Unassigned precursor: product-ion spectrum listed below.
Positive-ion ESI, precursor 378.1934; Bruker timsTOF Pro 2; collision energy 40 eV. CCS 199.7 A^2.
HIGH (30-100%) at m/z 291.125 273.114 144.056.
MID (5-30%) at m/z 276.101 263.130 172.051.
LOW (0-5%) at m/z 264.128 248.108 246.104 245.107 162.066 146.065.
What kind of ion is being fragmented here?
[M+H]+
Anyone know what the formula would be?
C21H23N5O2
Which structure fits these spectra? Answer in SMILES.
Cc1ccc(CN2CCOCC2)cc1NC(=O)c1cc(-n2cccn2)ccn1
